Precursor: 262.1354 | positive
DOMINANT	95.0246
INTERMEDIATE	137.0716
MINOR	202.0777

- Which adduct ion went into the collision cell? [M+H]+
- What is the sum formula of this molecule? C14H16FN3O
- Formula, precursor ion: C14H17FN3O+
- Label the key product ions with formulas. 137.0716 C7H9N2O+; 95.0246 C4H3N2O+
- Can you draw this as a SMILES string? Cc1ccc(NC(=O)c2ccn(C(C)C)n2)c(F)c1
- Molecule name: N-(2-fluoro-4-methylphenyl)-1-(propan-2-yl)-1H-pyrazole-3-carboxamide
- Which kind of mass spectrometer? Bruker timsTOF Pro 2
- CE: 40 eV
- Collision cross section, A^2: 160.5
